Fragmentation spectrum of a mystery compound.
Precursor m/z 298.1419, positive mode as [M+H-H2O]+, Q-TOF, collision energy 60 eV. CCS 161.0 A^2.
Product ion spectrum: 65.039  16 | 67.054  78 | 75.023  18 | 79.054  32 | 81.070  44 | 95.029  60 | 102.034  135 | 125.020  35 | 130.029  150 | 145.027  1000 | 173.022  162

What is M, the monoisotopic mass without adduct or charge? 315.1446. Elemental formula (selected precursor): C16H19F3NO+. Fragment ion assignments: 173.022 C8H4F3O+, 145.027 C7H4F3+, 130.029 C8H4NO+, 125.020 C7H3F2+, 102.034 C7H4N+, 81.070 C6H9+, 79.054 C6H7+, 67.054 C5H7+. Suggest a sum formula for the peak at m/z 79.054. C6H7+. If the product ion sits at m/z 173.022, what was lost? C8H15N. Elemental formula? C16H20F3NO2. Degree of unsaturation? 6. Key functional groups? amide; alcohol; benzene ring; trifluoromethyl. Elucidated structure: O=C(NCC1(O)CCCCCC1)c1ccccc1C(F)(F)F. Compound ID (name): N-[(1-hydroxycycloheptyl)methyl]-2-(trifluoromethyl)benzamide.
